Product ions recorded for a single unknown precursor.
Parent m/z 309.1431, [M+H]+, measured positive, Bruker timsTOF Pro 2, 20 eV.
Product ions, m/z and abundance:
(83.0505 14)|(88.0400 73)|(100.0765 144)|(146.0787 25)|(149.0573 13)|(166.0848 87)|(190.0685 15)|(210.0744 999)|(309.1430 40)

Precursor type [M+H]+; M(neutral) = 309.1431 - 1.0073 = 308.1358 Da.
Elemental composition C13H19F3N2O3 (+3.4 ppm, RDBE 4), picked from 35 formulas within 10 ppm.
So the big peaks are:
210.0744 C8H11F3NO2+, loss of C5H9NO
166.0848 C7H11F3N+, loss of C6H9NO3
100.0765 C5H10NO+, loss of C8H10F3NO2
Likely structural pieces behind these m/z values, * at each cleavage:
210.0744 *C(=O)N1CCCC(O)(C(F)(F)F)CC1
166.0848 *N1CCCC(*)(C(F)(F)F)CC1
100.0765 *NC1C2COCC21
Structure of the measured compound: 4-hydroxy-N-[(1R,5S,6R)-3-oxabicyclo[3.1.0]hexan-6-yl]-4-(trifluoromethyl)azepane-1-carboxamide, C13H19F3N2O3, O=C(NC1C2COCC21)N1CCCC(O)(C(F)(F)F)CC1.
